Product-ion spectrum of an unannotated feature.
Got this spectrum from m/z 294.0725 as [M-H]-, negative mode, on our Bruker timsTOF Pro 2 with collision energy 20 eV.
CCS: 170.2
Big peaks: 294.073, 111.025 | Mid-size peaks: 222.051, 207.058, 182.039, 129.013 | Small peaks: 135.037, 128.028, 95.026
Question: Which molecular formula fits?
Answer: C13H14FN3O2S
Question: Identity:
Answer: N-(5-ethyl-1,3,4-thiadiazol-2-yl)-2-(4-fluorophenoxy)propanamide
Question: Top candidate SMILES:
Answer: c1cc(F)ccc1OC(C)C(=O)Nc1nnc(CC)s1
